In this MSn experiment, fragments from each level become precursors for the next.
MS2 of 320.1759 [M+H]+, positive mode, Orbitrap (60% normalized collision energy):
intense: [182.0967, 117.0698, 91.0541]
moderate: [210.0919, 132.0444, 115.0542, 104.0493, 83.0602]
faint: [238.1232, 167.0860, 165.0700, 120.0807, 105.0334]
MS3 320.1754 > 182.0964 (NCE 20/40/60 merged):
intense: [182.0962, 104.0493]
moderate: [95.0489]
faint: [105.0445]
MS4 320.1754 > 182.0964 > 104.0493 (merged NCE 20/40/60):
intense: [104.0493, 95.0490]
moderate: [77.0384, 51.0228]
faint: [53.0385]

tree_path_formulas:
C20H22N3O+ -(C7H10N2O)-> C13H12N+ -(C6H6)-> C7H6N+
Question: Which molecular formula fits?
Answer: C20H21N3O
Question: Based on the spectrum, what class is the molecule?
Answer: Benzene and substituted derivatives / Diphenylmethanes
Question: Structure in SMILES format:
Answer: Cc1nccn1CCC(C(N)=O)(c1ccccc1)c1ccccc1
Question: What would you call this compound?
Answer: Imidafenacin
